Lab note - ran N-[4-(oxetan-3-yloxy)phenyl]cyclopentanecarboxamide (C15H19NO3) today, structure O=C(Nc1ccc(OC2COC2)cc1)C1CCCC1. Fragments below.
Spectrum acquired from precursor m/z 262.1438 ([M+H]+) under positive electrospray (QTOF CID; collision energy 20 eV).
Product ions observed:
262.1451|100; 148.0765|43; 122.0601|38; 218.1171|34; 69.0696|26; 232.1309|15; 136.0750|11; 206.1177|9; 97.0658|8; 233.1388|7; 244.1333|7; 206.1293|3; 200.1080|3; 117.0695|2
